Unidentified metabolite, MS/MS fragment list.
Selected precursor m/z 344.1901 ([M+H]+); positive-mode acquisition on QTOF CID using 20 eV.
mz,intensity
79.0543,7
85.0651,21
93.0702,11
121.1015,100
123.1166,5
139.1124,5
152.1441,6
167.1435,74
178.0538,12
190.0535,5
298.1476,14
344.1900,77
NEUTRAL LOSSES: C2H6O (ethanol) to 298.1476
FORMULA: C17H29NO4S
SMILES: C1CS(=O)(=O)CC1C(=O)N(C)C1CC(OCC)C12CCCCC2
